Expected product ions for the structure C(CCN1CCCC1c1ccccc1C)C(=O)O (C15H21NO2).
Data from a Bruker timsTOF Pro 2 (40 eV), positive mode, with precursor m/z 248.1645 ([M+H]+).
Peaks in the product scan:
77.0397 = 0.06 <C6H5+>
91.0553 = 0.30 <C7H7+>
103.0555 = 0.08 <C8H7+>
105.0709 = 1.00 <C8H9+>
115.0553 = 0.25 <C9H7+>
117.0710 = 0.54 <C9H9+>
119.0867 = 0.07 <C9H11+>
128.0629 = 0.19 <C10H8+>
129.0706 = 0.32 <C10H9+>
130.0787 = 0.88 <C10H10+>
143.0866 = 0.20 <C11H11+>
145.1021 = 0.78 <C11H13+>
CCS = 154.3
